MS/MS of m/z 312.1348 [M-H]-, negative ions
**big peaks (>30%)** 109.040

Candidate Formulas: C17H19N3O3 (-1.8 ppm), C8H21FN7O3P (-2.2 ppm), C10H16FN9O2 (+3.1 ppm), C11H25Cl2N5O (-4.9 ppm), C16H24ClNO3 (-7.6 ppm); 35 CHNOPSFCl formulas within 10 ppm
Formula: C17H19N3O3
Rdbe: 10
Groups: amide, benzene ring, pyridine
Smiles: CC(=O)N(CCc1ccccc1)CC(=O)Nc1ncccc1O
Name: N-(3-hydroxypyridin-2-yl)-2-[N-(2-phenylethyl)acetamido]acetamide
Instrument: Bruker timsTOF Pro 2
Collision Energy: 40 eV
Ccs: 176.8
